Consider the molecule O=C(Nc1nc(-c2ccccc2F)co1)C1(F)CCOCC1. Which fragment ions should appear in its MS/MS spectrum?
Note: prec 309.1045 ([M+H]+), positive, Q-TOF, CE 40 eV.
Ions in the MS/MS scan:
134.0405 = 7.2 (C8H5FN+); 135.0305 = 6.3; 135.0482 = 10.7 (C8H6FN+); 146.0409 = 9.5; 179.0620 = 21.0 (C9H8FN2O+); 191.0618 = 100.0 (C10H8FN2O+); 203.0618 = 21.6 (C11H8FN2O+); 205.0435 = 43.2; 231.0935 = 19.0; 241.0776 = 6.2 (C14H10FN2O+); 259.0885 = 28.4; 261.1038 = 6.7 (C14H14FN2O2+)
